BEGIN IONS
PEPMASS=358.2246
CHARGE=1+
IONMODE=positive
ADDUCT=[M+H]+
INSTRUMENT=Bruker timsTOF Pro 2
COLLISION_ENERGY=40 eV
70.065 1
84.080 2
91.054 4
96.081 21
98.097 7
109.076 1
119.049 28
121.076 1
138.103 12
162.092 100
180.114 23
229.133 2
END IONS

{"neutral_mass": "357.2165", "precursor_ion": "C19H28N5O2+", "fragments": "180.114 C9H14N3O+; 162.092 C10H12NO+; 119.049 C8H7O+", "diagnostic_ions": "91.054 = benzyl/tropylium, 84.080 = tetrahydropyridinium (piperidine type)", "formula": "C19H27N5O2", "rdbe": "9", "groups": "amide, tertiary amine, benzene ring, piperidine", "name": "2-[(dimethylamino)methyl]-N-{1-[(5-methyl-1,2,4-oxadiazol-3-yl)methyl]piperidin-3-yl}benzamide", "smiles": "c1cccc(C(=O)NC2CCCN(Cc3noc(C)n3)C2)c1CN(C)C"}
